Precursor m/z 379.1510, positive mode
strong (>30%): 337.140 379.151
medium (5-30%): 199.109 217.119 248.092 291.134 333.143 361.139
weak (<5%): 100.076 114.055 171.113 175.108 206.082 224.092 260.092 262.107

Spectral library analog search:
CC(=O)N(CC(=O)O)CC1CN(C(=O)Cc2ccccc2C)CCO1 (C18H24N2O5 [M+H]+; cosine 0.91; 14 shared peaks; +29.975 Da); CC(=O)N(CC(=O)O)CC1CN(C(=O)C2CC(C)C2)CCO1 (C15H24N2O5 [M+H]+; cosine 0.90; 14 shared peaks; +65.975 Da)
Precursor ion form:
[M+H]+
Which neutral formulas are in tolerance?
C18H22N2O7 (+2.7 ppm), C19H20F6O (+5.0 ppm), C15H27F4O2PS (+8.4 ppm); 124 CHNOPSFCl formulas within 10 ppm
Suggest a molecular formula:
C18H22N2O7
Rings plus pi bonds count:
9
Best-matching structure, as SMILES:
CC(=O)N(CC(=O)O)CC1CN(C(=O)Cc2ccc3c(c2)OCO3)CCO1
Which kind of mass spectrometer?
Bruker timsTOF Pro 2
Energy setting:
20 eV
Collision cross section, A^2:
185.4
